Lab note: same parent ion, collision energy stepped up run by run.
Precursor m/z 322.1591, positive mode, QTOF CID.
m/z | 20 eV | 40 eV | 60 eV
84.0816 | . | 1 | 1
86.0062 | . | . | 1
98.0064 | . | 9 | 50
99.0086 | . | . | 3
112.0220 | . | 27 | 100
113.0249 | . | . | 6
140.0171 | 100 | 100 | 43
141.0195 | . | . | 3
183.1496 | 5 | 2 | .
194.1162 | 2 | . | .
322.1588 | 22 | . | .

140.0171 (C6H6NOS+) is most intense at low collision energy but is overtaken by 112.0220 (C5H6NS+) at high collision energy.
{"adduct": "[M+H]+", "fragments": "140.0171 C6H6NOS+; 112.0220 C5H6NS+; 98.0064 C4H4NS+", "formula": "C16H23N3O2S", "smiles": "O=C(CCc1nccs1)N1CCC(N2CCCCC2=O)CC1", "name": "1'-[3-(1,3-thiazol-2-yl)propanoyl]-[1,4'-bipiperidin]-2-one"}
